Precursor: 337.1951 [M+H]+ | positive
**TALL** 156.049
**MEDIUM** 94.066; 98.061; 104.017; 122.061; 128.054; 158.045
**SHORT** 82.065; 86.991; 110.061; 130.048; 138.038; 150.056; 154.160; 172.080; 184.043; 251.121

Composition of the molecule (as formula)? C18H28N2O2S. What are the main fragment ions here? 156.049 C7H10NOS+; 128.054 C6H10NS+; 122.061 C7H8NO+; 98.061 C5H8NO+; 94.066 C6H8N+. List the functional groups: amide, lactam, thioether. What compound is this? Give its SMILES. CC12CCC(=O)N1C(C(=O)N(C1CCCC1)C1CCCC1)CS2. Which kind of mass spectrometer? Bruker timsTOF Pro 2. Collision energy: 40 eV. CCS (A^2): 179.9.
